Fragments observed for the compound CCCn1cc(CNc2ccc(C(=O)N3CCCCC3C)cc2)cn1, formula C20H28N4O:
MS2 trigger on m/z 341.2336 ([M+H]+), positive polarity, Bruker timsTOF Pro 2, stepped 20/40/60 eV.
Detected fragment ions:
> 30 % | 81.045 [C4H5N2+], 123.092 [C7H11N2+], 242.130 [C14H16N3O+], 341.235 [C20H29N4O+]
≤ 5 % | 98.097 [C6H12N+], 126.092 [C7H12NO+]
Collision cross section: 196.7
